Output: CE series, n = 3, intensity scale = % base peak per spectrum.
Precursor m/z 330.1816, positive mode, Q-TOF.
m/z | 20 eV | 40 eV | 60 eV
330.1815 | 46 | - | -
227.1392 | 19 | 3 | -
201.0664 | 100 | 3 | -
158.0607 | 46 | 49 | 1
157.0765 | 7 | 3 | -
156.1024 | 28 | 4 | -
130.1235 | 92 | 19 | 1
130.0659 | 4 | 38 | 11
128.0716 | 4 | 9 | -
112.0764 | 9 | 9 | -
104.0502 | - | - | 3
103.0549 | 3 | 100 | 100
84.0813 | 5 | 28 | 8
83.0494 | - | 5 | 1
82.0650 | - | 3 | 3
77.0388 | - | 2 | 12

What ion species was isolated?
[M+H]+
Assign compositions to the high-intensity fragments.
201.0664 C11H9N2O2+, 158.0607 C10H8NO+, 156.1024 C8H14NO2+, 130.1235 C7H16NO+, 130.0659 C9H8N+, 84.0813 C5H10N+, 77.0388 C6H5+
What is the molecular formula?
C18H23N3O3
Translate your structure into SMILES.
CCOCC1CCN(C(=O)NCc2coc(-c3ccccc3)n2)C1
